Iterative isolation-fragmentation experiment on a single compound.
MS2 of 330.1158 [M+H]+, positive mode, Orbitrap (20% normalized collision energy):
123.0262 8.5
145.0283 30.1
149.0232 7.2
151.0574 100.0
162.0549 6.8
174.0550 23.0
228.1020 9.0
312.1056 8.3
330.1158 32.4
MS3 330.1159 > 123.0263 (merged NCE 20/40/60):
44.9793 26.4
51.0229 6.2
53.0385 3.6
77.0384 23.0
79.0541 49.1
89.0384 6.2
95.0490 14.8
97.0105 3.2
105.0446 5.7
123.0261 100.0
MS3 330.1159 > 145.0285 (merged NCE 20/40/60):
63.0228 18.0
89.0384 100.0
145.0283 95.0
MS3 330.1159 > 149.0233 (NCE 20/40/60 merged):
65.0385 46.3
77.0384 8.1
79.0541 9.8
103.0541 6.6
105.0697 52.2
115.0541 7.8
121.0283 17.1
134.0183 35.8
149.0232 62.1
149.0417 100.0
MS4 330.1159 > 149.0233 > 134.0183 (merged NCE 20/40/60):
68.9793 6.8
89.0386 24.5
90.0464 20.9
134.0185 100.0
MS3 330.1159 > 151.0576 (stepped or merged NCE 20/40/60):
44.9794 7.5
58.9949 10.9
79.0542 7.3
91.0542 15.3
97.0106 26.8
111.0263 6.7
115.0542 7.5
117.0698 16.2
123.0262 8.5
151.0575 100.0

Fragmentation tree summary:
C18H20NO3S+ -(C11H13NO3)-> C7H7S+
C18H20NO3S+ -(C9H15NOS)-> C9H5O2+
C18H20NO3S+ -(C9H9NO3)-> C9H11S+
FORMULA: C18H19NO3S
SMILES: O=C(NCCC(CCO)c1cccs1)c1cc2ccccc2o1
